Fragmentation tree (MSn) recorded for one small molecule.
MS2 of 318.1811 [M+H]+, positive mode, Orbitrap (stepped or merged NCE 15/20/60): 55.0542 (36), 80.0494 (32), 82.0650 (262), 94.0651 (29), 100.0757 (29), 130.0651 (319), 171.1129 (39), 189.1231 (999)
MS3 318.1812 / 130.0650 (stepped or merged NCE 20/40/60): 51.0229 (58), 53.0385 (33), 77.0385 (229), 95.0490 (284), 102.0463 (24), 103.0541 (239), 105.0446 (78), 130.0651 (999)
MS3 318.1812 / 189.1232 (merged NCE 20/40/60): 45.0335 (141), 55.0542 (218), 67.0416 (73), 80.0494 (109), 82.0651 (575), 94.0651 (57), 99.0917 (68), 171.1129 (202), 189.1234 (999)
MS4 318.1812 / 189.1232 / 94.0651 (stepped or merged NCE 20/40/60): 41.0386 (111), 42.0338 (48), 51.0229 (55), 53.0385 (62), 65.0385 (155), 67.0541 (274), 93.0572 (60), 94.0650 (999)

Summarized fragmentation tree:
C17H24N3O3+, minus C8H16N2O3 gives C9H8N+
C17H24N3O3+, minus C9H7N gives C8H17N2O3+, minus C2H9NO3 gives C6H8N+
Formula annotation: C17H23N3O3
Top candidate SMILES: COCC(=O)NC1CC(CO)N(Cc2c[nH]c3ccccc23)C1
